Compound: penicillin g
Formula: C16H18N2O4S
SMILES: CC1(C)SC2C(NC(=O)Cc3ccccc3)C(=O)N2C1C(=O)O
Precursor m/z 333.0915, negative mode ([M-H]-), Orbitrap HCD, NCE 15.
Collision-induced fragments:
S (> 30 %): 192.0478
M (5–30 %): 74.0064 [C2H4NS-] 171.0588
W (≤ 5 %): 289.1007 [C15H17N2O2S-]
